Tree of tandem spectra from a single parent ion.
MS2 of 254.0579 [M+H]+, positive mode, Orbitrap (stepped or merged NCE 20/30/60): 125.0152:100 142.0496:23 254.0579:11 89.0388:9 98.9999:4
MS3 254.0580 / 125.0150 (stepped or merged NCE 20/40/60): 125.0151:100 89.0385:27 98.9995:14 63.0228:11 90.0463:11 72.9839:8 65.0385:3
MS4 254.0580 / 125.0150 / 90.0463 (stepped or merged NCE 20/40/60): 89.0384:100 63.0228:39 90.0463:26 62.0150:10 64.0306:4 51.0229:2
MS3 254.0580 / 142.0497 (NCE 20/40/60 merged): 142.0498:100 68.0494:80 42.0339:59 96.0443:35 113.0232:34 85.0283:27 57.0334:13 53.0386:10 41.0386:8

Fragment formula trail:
C12H13ClNO3+, minus C5H7NO3 gives C7H6Cl+, minus Cl gives C7H6+
C12H13ClNO3+, minus C6H5Cl gives C6H8NO3+
- Which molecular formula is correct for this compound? C12H12ClNO3
- SMILES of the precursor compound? O=C(O)C1CC(=O)N(Cc2ccc(Cl)cc2)C1
